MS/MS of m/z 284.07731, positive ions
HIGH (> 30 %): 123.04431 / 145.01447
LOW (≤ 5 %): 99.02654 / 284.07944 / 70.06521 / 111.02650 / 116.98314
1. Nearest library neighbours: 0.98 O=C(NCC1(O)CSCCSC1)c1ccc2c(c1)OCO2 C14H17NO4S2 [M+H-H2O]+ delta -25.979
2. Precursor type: [M+H-H2O]+
3. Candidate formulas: C13H19NO3S2 (-0.1 ppm), C12H15NO8 (+2.8 ppm), C7H20N5O2PS2 (+3.3 ppm), C10H17F2NO5S (+3.5 ppm), C12H14F2N3O2P (+4.7 ppm); 22 CHNOPSFCl formulas within 5 ppm
4. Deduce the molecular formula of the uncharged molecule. C13H19NO3S2
5. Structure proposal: OC1(CNC(=O)c2cc(C)oc2C)CSCCSC1
6. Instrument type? Orbitrap ID-X
7. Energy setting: NCE 30%
